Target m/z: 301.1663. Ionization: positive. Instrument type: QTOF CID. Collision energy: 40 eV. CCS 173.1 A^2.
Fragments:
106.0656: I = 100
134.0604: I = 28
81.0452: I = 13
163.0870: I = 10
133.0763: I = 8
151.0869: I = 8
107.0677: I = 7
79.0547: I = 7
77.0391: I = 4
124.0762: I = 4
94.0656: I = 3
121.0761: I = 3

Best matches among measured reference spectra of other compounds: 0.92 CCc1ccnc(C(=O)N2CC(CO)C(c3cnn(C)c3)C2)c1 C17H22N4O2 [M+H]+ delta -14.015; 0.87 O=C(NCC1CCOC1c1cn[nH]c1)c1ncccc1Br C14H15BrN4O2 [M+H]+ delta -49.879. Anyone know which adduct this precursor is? [M+H]+. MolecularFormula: C16H20N4O2. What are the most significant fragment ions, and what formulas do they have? 134.0604 C8H8NO+, 106.0656 C7H8N+, 81.0452 C4H5N2+. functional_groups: amide; pyridine; pyrazole. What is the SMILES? Cc1ccc(C(=O)NCC2CCOC2c2cn[nH]c2)nc1C.
